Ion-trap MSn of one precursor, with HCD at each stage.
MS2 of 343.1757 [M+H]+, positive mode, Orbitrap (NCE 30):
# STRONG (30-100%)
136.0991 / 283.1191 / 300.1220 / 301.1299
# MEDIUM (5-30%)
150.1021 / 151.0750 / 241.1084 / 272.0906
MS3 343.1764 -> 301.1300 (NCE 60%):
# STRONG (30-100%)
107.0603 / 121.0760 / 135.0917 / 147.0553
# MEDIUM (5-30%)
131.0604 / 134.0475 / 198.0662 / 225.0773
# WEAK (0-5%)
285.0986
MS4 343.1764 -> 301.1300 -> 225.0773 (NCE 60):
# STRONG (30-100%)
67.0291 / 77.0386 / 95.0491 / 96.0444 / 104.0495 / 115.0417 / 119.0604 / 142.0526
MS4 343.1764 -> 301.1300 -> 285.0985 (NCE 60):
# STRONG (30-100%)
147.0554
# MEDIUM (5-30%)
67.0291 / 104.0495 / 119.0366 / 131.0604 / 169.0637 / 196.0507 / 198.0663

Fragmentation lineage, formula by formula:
C18H23N4O3+ -(C3H6)-> C15H17N4O3+ -(C3H8O2)-> C12H9N4O+
C18H23N4O3+ -(C3H6)-> C15H17N4O3+ -(CH4)-> C14H13N4O3+
Chemical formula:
C18H22N4O3
Annotated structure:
CCN(c1ccc(NC(=O)c2cnc(C(=O)OC)cn2)cc1)C(C)C
